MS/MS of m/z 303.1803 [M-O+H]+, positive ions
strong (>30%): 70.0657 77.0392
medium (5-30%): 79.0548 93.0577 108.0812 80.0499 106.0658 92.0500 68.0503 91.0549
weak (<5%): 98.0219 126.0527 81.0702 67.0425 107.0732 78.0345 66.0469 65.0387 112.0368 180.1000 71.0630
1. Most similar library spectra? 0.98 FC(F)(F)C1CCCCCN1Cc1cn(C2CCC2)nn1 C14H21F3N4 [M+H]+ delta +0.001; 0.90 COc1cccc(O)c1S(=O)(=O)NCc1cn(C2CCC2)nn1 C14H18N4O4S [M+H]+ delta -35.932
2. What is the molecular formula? C16H22N4O3
3. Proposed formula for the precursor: C16H23N4O2+
4. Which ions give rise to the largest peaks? 108.0812 C7H10N+, 106.0658 C7H8N+, 91.0549 C7H7+, 80.0499 C5H6N+, 79.0548 C6H7+, 77.0392 C6H5+, 70.0657 C4H8N+, 68.0503 C4H6N+
5. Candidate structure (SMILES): CN(C)Cc1nc(C(C)(C)NC(=O)Cc2ccc(O)cc2)no1
6. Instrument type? Bruker timsTOF Pro 2
7. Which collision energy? 60 eV
8. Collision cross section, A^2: 168.0
